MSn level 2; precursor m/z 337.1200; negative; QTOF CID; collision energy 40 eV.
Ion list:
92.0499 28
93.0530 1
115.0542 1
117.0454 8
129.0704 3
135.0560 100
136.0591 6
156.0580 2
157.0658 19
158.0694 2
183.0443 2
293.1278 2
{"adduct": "[M-H]-", "formula": "C19H18N2O4", "fragments": "157.0658 C11H9O-; 135.0560 C7H7N2O-; 117.0454 C7H5N2-; 92.0499 C6H6N-", "smiles": "NC(=O)c1ccc(NC(=O)CC2(C(=O)O)Cc3ccccc3C2)cc1"}
